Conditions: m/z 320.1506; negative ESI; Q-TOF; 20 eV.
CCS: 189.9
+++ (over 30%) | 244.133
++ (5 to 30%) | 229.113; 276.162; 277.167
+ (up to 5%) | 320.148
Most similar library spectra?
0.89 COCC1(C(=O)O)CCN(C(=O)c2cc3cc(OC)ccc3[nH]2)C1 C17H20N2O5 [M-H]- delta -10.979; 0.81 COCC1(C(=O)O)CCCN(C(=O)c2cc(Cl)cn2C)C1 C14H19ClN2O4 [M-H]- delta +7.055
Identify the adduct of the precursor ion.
[M-H]-
Q: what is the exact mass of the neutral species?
321.1576
Formulas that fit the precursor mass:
C17H23NO5 (+0.8 ppm), C18H24FNOS (+5.0 ppm), C15H20FN5O2 (-6.9 ppm); 28 CHNOPSFCl formulas within 10 ppm
Predicted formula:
C17H23NO5
Formula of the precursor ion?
C17H22NO5-
Product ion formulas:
276.162 C16H22NO3-, 244.133 C15H18NO2-
Give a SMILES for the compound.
COc1c(C)cc(C(=O)N2CC(OC)CC2CC(=O)O)cc1C
